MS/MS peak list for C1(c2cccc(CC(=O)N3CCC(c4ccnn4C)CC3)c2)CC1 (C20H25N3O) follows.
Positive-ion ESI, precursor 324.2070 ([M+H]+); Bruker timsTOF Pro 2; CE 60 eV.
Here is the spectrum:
84.0814:16%;91.0549:100%;95.0613:11%;103.0548:7%;109.0767:14%;115.0549:50%;116.0627:70%;123.0927:12%;127.0552:6%;128.0627:14%;129.0704:24%;131.0863:57%
